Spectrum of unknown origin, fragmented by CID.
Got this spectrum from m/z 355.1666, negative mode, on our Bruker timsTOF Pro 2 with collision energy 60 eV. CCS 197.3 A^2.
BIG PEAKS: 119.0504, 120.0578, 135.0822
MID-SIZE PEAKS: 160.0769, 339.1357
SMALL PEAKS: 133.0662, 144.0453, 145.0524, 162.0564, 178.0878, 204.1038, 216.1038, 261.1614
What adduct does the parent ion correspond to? [M-H]-. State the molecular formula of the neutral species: C20H24N2O4. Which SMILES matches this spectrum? CC(C)c1ccc(C(=O)NC2CCN(C(=O)c3ccco3)CC2)c(O)c1.
